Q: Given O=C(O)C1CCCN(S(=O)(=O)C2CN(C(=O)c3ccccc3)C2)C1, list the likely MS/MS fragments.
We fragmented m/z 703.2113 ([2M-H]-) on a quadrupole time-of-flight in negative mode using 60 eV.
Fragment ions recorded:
|m/z|Relative|Ion|
|:-:|:-:|:-:|
|120.0453|6|C7H6NO-|
|148.0440|14|C5H10NO2S-|
|175.0878|10||
|243.1509|81||
|307.1124|100|C15H19N2O3S-|
CCS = 244.8
